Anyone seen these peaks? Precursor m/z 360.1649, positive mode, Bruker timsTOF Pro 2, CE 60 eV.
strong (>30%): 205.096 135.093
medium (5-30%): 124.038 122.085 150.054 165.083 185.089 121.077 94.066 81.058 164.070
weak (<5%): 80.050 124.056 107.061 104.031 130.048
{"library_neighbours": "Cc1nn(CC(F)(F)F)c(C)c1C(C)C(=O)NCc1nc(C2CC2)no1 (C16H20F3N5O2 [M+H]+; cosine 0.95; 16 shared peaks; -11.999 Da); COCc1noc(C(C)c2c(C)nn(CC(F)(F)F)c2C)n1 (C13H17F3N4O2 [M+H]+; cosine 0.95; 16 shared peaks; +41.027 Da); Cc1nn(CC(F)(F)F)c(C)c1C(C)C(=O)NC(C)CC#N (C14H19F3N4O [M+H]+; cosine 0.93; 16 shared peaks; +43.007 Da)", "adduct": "[M+H]+", "formula": "C15H20F3N5O2", "smiles": "Cc1noc(C(C)NC(=O)C(C)c2c(C)nn(CC(F)(F)F)c2C)n1"}
